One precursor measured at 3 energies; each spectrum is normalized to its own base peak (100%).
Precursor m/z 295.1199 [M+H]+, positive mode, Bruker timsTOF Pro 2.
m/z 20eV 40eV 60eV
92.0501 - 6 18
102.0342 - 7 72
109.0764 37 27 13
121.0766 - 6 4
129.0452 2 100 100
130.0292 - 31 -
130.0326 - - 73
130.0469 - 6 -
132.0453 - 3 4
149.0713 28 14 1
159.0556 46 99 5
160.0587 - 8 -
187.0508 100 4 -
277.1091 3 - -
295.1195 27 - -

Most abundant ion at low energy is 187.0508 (C10H7N2O2+); at high energy it is 129.0452 (C8H5N2+).
Fragments: 187.0508 C10H7N2O2+, 159.0556 C9H7N2O+, 149.0713 C8H9N2O+, 130.0292 C8H4NO+, 129.0452 C8H5N2+, 109.0764 C6H9N2+, 92.0501 C6H6N+
Formula: C16H14N4O2
Smiles: Cc1cccc(NC(=O)Cn2c(=O)cnc3ccccc32)n1
